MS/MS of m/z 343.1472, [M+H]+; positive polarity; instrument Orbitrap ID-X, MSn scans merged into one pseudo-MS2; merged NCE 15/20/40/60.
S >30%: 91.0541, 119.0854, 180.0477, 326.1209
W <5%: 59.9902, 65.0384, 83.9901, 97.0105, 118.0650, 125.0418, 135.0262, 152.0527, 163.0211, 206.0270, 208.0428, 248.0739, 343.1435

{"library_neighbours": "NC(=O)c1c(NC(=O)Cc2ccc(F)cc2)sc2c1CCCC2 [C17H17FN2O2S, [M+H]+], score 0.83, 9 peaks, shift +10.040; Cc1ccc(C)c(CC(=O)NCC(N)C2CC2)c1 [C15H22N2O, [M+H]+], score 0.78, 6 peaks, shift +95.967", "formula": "C19H22N2O2S", "fragments": "326.1209 C19H20NO2S+, 180.0477 C9H10NOS+, 119.0854 C9H11+, 118.0650 C8H8N+, 91.0541 C7H7+", "neutral_losses": "H3N (ammonia) to 326.1209", "groups": "amide; benzene ring; thiophene", "smiles": "CCC(C(=O)Nc1sc2c(c1C(N)=O)CCCC2)c1ccccc1"}
